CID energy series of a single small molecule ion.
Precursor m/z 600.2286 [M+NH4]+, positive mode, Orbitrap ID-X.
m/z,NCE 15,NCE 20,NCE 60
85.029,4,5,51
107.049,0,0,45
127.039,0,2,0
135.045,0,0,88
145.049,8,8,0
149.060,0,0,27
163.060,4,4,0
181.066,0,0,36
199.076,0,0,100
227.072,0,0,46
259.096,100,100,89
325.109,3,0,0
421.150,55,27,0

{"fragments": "421.150 C21H25O9+; 259.096 C15H15O4+; 227.072 C14H11O3+; 149.060 C9H9O2+; 135.045 C8H7O2+; 107.049 C7H7O+; 85.029 C4H5O2+", "formula": "C27H34O14", "class": "Stilbenes", "np_class": "Shikimates and Phenylpropanoids > Stilbenoids", "smiles": "c1(C=Cc2ccc(OC3OC(CO)C(O)C(O)C3O)c(OC)c2)cc(O)cc(OC2OC(CO)C(O)C(O)C2O)c1", "name": "Gnetifolin K"}
